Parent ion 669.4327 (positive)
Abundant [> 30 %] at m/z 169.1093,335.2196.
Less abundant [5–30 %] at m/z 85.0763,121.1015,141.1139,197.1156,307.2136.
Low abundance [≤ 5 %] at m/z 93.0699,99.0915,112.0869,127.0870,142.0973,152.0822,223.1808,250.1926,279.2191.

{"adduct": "[2M+H]+", "neutral_mass": "334.2117", "formula": "C16H26N6O2", "precursor_ion": "C32H53N12O4+", "groups": "amide, piperazine", "smiles": "O=C(CCC1CCCCC1)N1CCN(C(=O)Cn2cnnn2)CC1", "name": "3-cyclohexyl-1-{4-[2-(1H-1,2,3,4-tetrazol-1-yl)acetyl]piperazin-1-yl}propan-1-one", "instrument": "Bruker timsTOF Pro 2", "collision_energy": "stepped 20/40/60 eV", "ccs": "252.6"}
